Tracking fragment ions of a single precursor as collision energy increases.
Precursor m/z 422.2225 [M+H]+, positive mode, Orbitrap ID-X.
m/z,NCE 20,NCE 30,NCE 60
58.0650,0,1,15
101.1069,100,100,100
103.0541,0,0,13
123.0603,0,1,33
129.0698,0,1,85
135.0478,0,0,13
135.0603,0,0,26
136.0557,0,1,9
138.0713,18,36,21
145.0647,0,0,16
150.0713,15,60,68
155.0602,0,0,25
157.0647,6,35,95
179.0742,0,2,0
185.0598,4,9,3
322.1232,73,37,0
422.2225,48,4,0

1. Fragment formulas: 322.1232 C20H17FNO2+; 157.0647 C11H9O+; 150.0713 C9H9FN+; 145.0647 C10H9O+; 138.0713 C8H9FN+; 135.0603 C9H8F+; 135.0478 C8H6FN+; 129.0698 C10H9+
2. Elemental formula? C25H28FN3O2
3. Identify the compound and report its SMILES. CN1CCN(C(CNC(=O)COc2ccc3ccccc3c2)c2ccc(F)cc2)CC1
